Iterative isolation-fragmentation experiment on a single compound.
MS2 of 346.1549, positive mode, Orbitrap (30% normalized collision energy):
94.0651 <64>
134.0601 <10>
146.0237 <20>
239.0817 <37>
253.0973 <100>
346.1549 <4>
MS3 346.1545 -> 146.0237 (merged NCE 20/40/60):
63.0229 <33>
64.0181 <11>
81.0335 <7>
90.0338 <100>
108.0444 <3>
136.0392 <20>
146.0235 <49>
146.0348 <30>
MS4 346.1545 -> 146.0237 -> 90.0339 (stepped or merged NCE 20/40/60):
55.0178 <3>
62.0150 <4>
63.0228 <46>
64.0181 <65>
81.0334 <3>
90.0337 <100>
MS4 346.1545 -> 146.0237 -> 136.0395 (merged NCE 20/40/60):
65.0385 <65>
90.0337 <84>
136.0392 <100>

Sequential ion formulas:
C21H20N3O2+ -(C13H16N2)-> C8H4NO2+ -(C2O2)-> C6H4N+
- Adduct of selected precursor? [M+H]+
- Molecular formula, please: C21H19N3O2
- What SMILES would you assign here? CN(C(=O)c1cccc(NC(=O)Nc2ccccc2)c1)c1ccccc1
